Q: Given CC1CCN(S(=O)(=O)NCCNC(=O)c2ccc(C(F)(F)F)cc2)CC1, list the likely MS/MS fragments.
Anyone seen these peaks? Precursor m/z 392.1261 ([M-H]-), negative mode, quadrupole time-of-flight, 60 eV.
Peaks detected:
63.9628 (10, O2S-), 64.9722 (11, HO2S-), 77.9656 (28, NO2S-), 78.9745 (85), 79.9583 (100, O3S-), 80.9660 (73), 83.0241 (2, C3H3N2O-), 94.9930 (7), 145.0270 (66, C7H4F3-), 170.0226 (8, C8H3F3N-), 177.0716 (100), 211.0497 (63, C10H6F3N2-), 213.0618 (4), 213.0676 (6)
